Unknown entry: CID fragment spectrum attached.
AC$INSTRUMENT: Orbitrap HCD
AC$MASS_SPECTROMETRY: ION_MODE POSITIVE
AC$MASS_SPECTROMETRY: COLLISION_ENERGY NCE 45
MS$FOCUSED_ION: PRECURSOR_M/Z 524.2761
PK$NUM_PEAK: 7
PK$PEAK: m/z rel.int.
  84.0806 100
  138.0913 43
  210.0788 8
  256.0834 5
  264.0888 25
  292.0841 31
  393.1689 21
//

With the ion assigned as [M+H]+, the free molecule has mass 524.2761 - 1.0073 = 523.2688.
Taking C30H33N7O2 from the 112 candidates at 5 ppm (-1.4 ppm error, RDBE 18).
Fragment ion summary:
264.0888 C14H10N5O+, loss of C16H24N2O
138.0913 C8H12NO+, loss of C22H22N6O
84.0806 C5H10N+, loss of C25H24N6O2; tetrahydropyridinium (piperidine type)
Substructures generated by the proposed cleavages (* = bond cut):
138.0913 *C1CCCN(C(=O)C=C)C1
84.0806 *C1CCCN(*)C1
Answer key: Discontinued See A191400 (C30H33N7O2); SMILES C=CC(=O)N1CCCC(n2nc(-c3cccc(C(=O)Nc4ccc(C(C)C)c(C)c4)c3)c3c(N)ncnc32)C1
